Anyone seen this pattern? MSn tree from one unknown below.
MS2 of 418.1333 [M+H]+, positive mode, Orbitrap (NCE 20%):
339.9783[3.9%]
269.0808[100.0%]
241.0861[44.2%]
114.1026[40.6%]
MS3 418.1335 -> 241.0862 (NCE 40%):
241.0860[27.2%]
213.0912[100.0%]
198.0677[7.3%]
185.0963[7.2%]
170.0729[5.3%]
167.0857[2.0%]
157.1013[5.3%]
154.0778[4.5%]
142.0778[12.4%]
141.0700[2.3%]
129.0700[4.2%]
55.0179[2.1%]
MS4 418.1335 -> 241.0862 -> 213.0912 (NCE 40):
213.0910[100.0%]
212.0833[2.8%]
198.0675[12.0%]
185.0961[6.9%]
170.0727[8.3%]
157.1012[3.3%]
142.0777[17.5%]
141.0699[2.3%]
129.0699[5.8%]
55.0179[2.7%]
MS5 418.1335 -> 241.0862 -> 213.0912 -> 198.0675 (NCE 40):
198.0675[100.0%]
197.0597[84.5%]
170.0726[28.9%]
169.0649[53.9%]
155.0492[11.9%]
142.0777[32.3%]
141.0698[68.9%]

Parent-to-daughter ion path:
C21H24NO6S+ -(C6H11NO3S)-> C15H13O3+ -(CO)-> C14H13O2+ -(CH3)-> C13H10O2+
formula: C21H23NO6S
smiles: Cc1coc2c1c(C)cc1oc(=O)c(CC(=O)NC3(C)CCS(=O)(=O)C3)c(C)c12
name: N-(3-methyl-1,1-dioxidotetrahydro-3-thienyl)-2-(3,4,9-trimethyl-7-oxo-7H-furo[2,3-f]chromen-8-yl)acetamide
